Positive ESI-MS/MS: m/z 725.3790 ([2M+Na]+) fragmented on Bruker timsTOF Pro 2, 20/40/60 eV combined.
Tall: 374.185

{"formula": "C21H25N3O2"}
